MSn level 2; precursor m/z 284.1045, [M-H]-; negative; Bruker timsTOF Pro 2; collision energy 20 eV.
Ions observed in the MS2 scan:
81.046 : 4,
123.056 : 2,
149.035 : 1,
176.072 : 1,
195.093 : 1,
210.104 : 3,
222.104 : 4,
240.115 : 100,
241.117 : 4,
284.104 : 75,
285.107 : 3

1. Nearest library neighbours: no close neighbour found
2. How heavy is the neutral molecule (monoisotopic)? 285.1113
3. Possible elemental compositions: C15H15N3O3 (+1.5 ppm), C13H17F2N3S (+2.3 ppm), C8H12FN9O2 (+6.9 ppm), C11H21ClFNO4 (-8.9 ppm), C8H20N3O6P (+9.8 ppm); 29 CHNOPSFCl formulas within 10 ppm
4. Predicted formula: C15H15N3O3
5. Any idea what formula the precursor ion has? C15H14N3O3-
6. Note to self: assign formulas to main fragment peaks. 240.115 C14H14N3O-; 222.104 C14H12N3-; 81.046 C4H5N2-
7. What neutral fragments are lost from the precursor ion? CO2 (carbon dioxide) to 240.115
8. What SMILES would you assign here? Cc1c[nH]nc1C(=O)N1CC(CC(=O)O)c2ccccc21
